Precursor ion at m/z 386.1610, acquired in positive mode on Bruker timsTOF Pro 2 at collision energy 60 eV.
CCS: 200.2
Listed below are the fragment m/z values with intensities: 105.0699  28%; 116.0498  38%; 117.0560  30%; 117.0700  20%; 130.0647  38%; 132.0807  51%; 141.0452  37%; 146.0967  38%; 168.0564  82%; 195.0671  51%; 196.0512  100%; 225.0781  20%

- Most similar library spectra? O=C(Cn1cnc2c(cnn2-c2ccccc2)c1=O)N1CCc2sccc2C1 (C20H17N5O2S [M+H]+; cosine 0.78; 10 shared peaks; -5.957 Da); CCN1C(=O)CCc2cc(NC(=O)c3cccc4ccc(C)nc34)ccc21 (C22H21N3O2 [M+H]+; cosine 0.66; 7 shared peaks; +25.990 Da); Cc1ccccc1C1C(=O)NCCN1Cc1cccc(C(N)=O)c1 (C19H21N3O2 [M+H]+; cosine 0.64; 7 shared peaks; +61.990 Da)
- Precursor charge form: [M+H]+
- neutral_monoisotopic_mass: 385.1539
- Write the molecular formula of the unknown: C22H19N5O2
- Formula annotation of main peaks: 196.0512 C11H6N3O+, 195.0671 C11H7N4+, 132.0807 C9H10N+, 130.0647 C9H8N+, 116.0498 C8H6N+
- Assigned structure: O=C(Cn1cnc2c(cnn2-c2ccccc2)c1=O)N1CCc2ccccc2C1
